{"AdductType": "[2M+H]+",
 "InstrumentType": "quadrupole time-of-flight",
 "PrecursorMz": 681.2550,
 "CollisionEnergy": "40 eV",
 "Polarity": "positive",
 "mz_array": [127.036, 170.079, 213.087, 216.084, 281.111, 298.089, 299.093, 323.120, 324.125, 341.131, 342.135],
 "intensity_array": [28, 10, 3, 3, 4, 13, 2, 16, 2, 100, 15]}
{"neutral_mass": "340.1235", "formula": "C16H18F2N2O4", "fragments": "341.131 C16H19F2N2O4+, 323.120 C16H17F2N2O3+, 298.089 C14H14F2NO4+", "smiles": "C(CC(=O)O)N(Cc1ccc(F)c(F)c1)C(=O)C1CC(=O)N(C)C1"}
